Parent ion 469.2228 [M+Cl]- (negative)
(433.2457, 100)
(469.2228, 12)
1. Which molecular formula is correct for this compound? C22H34N4O5
2. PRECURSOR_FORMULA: C22H34ClN4O5-
3. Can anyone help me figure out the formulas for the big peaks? 433.2457 C22H33N4O5-
4. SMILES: [nH]1c(C)c(C(=O)OC)c(C)c1C(=O)N1CCC(CC(=O)NCCN2CCOCC2)CC1
5. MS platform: Orbitrap ID-X
6. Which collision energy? NCE 20%
